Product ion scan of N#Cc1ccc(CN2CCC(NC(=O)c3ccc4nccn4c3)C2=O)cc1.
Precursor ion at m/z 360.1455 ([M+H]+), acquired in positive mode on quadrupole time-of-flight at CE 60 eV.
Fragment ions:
#m/z (Th);RelativeIntensity;ion
116.0500;18;C8H6N+
117.0455;82;C7H5N2+
118.0534;100;C7H6N2+
133.0768;38;C8H9N2+
143.0615;18;C9H7N2+
144.0582;8;C8H6N3+
145.0640;16;C10H9O+
145.0770;10;C9H9N2+
147.0562;19;C8H7N2O+
160.0879;35;C9H10N3+
161.0729;42;C9H9N2O+
170.0721;11;C10H8N3+
171.0569;60;C10H7N2O+
173.0593;89;
188.0828;72;C10H10N3O+
200.0825;11;C11H10N3O+
CCS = 186.3
